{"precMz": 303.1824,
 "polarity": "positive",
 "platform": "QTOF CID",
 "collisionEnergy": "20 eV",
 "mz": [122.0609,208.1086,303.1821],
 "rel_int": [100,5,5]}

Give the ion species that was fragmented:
[M+H]+
Determine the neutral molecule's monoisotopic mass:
302.1743
Which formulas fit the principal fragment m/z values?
208.1086 C10H14N3O2+; 122.0609 C7H8NO+
The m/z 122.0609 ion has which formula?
C7H8NO+
Provide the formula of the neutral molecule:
C16H22N4O2
How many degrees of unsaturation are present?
8
Report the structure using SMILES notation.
C1CN(C(=O)c2ccc(C)n2C)CCN1Cc1cc(C)on1
